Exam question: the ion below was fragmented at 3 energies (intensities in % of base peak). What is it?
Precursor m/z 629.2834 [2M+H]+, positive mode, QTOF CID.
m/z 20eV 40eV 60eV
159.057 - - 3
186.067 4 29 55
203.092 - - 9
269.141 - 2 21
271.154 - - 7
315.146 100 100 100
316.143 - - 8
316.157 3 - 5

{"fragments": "315.146 C16H19N4O3+; 269.141 C15H17N4O+; 186.067 C10H8N3O+", "formula": "C16H18N4O3", "smiles": "Cc1cc(-n2cncn2)ccc1C(=O)NC1(C(=O)O)CCCC1", "name": "1-[2-methyl-4-(1H-1,2,4-triazol-1-yl)benzamido]cyclopentane-1-carboxylic acid"}
